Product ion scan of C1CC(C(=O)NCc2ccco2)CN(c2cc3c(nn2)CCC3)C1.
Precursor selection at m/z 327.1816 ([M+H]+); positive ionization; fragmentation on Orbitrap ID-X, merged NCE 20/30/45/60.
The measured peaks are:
Mass,Intensity %
42.034,2
53.038,5
67.054,5
81.033,27
94.065,7
137.071,27
174.102,3
202.134,8
212.118,3
230.129,100
327.182,61
